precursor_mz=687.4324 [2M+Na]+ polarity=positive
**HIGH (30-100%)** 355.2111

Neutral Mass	332.2212
Formula	C18H28N4O2
Instrument	Bruker timsTOF Pro 2
Collision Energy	40 eV
Ccs	249.3
